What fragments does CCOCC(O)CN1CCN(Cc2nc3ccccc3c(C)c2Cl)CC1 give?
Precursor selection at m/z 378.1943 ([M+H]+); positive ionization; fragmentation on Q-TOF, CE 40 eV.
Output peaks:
97.0763	464
98.0841	920
99.0918	638
113.1076	286
146.1182	315
155.1185	405
186.1369	287
190.0425	563
201.1606	800
233.0848	999
378.1944	531
CCS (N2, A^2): 197.2
